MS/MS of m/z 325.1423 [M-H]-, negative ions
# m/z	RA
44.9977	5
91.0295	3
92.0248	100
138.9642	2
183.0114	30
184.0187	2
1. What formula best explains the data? C16H18N6O2
2. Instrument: Orbitrap ID-X
3. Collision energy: NCE 60
